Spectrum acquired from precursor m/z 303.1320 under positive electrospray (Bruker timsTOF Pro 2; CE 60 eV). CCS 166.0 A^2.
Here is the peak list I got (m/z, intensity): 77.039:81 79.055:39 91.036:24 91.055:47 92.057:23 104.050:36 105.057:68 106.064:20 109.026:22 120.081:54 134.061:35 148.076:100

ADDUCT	[M+H]+
FORMULA	C14H17F3N2O2
SMILES	CN(C)c1ccc(C(=O)N2CCC(O)(C(F)(F)F)C2)cc1
